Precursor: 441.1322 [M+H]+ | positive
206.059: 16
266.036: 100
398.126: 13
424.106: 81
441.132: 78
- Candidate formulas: C18H26ClFO9 (0.0 ppm), C22H21ClN4O4 (-0.5 ppm), C12H27ClF2N6O3S2 (+1.5 ppm); 142 CHNOPSFCl formulas within 5 ppm
- Suggest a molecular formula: C22H21ClN4O4
- What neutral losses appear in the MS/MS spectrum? H3N (ammonia) to 424.106, CHNO (isocyanic acid) to 398.126
- How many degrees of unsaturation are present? 14
- Give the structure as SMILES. NC(=O)NCCCC(NC(=O)c1cc(-c2ccc(Cl)cc2)nc2ccccc12)C(=O)O
- Best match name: EiM08-22269
- MS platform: Orbitrap ID-X
- Collision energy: NCE 20
